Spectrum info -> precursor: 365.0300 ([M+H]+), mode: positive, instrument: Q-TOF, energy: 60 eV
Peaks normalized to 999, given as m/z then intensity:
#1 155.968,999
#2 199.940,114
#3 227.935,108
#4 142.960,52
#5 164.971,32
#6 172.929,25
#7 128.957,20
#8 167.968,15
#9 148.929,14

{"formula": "C15H13ClN4OS2", "smiles": "c1cnn(C2CCN(C(=O)c3csc(-c4ccc(Cl)s4)n3)C2)c1"}
